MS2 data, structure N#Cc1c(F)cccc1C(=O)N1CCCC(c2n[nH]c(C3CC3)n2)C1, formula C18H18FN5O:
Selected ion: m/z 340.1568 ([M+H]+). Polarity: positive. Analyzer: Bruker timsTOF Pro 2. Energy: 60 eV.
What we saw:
68.0500 (3); 92.0502 (5); 95.0614 (2); 99.0106 (4); 100.0188 (25); 120.0248 (73); 122.0722 (3); 123.0797 (2); 136.0875 (8); 138.0356 (4); 148.0197 (100); 148.0313 (41); 148.0873 (3); 160.0874 (9); 162.1026 (3); 176.1184 (5)
CCS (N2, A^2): 173.8
